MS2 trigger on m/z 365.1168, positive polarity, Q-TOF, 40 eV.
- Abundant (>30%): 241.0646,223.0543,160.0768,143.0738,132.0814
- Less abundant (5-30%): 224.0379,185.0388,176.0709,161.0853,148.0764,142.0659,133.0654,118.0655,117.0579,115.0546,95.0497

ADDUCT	[M+H]+
FORMULA	C17H20N2O5S
SMILES	O=S(=O)(NC(COC)c1ccco1)c1ccc2c(c1)CCCC(=O)N2
NAME	N-[1-(furan-2-yl)-2-methoxyethyl]-2-oxo-2,3,4,5-tetrahydro-1H-1-benzazepine-7-sulfonamide
